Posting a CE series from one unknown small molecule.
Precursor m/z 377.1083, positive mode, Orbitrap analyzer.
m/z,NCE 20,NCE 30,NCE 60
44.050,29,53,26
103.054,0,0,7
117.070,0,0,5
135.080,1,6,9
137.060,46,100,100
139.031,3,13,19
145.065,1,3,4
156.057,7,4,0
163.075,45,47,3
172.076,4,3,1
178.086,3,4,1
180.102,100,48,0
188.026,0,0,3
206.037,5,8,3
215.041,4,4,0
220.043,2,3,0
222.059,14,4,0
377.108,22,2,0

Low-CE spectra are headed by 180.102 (C10H14NO2+); high-CE spectra are headed by 137.060 (C8H9O2+).
Adduct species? [M+H]+. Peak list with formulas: 222.059 C11H12NO2S+, 180.102 C10H14NO2+, 163.075 C10H11O2+, 139.031 C8H8Cl+, 137.060 C8H9O2+, 44.050 C2H6N+. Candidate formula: C19H21ClN2O2S. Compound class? Benzazepines. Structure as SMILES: Oc1cc2c(cc1O)CN(C(=S)NCCc1ccc(Cl)cc1)CCC2. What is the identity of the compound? TO0A0464.
